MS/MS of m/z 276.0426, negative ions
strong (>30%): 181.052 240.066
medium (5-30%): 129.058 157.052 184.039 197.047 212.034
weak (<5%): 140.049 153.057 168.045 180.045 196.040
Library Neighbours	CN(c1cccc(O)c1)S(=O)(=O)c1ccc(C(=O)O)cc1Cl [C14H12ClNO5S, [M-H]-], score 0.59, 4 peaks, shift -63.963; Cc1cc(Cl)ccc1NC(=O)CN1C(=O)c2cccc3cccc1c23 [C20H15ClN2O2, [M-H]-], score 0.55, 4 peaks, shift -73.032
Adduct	[M+Cl]-
Candidate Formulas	C6H15N3O5S (-0.2 ppm), C8H12N5O2P (+1.4 ppm), C9H11F4NO2 (+2.5 ppm), C14H11NO3 (-2.9 ppm), C7H8FN7O2 (+3.5 ppm); 9 CHNOPSFCl formulas within 5 ppm
Formula	C14H11NO3
Fragments	240.066 C14H10NO3-; 197.047 C12H7NO2-; 181.052 C12H7NO-; 153.057 C11H7N-
Neutral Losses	ClH (hydrogen chloride) to 240.066
Smiles	COC(=O)c1cc(O)c2[nH]c3ccccc3c2c1
Name	Clausine E
Main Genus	Clausena
Instrument	Orbitrap ID-X
Collision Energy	60% (normalized)
